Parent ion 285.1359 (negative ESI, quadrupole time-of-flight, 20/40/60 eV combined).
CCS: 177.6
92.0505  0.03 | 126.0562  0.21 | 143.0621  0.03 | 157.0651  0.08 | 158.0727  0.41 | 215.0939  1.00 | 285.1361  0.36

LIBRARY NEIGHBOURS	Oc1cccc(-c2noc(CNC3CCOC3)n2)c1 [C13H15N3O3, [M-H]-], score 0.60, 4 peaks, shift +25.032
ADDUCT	[M-H]-
NEUTRAL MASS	286.1430
CANDIDATE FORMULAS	C15H18N4O2 (+0.7 ppm), C10H18F4N4O (+5.3 ppm), C12H24F2O3S (+6.1 ppm); 24 CHNOPSFCl formulas within 10 ppm
FORMULA	C15H18N4O2
PRECURSOR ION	C15H17N4O2-
FRAGMENTS	215.0939 C11H11N4O-, 158.0727 C9H8N3-, 143.0621 C9H7N2-, 126.0562 C6H8NO2-
SMILES	CCCC(=O)NCC(=O)Nc1ccn(-c2ccccc2)n1
